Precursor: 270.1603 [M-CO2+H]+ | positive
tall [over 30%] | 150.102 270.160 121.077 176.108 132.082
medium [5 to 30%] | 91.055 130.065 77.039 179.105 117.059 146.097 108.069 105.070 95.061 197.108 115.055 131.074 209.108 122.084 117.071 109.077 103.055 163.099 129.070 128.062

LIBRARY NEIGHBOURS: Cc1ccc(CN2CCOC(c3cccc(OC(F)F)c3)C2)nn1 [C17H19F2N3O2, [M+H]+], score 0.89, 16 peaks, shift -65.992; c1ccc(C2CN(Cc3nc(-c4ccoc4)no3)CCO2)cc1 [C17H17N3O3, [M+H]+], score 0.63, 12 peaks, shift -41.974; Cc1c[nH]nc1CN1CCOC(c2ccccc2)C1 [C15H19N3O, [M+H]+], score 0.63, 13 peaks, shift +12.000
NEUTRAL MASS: 313.1426
CANDIDATE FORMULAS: C17H19N3O3 (+0.7 ppm), C10H19N9OS (-1.5 ppm), C10H25ClN5O2P (-1.9 ppm), C13H23F3NO2P (+3.2 ppm); 36 CHNOPSFCl formulas within 10 ppm
FORMULA: C17H19N3O3
PRECURSOR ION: C16H20N3O+
FRAGMENTS: 179.105 C9H13N3O+; 150.102 C8H12N3+; 132.082 C9H10N+; 130.065 C9H8N+; 121.077 C7H9N2+; 117.059 C8H7N+; 91.055 C7H7+; 77.039 C6H5+
NAME: (2R)-2-{[6-(dimethylamino)pyridin-3-yl]formamido}-3-phenylpropanoic acid
SMILES: CN(C)c1ccc(C(=O)NC(Cc2ccccc2)C(=O)O)cn1
INSTRUMENT: Bruker timsTOF Pro 2
COLLISION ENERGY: 20/40/60 eV combined
CCS: 167.1
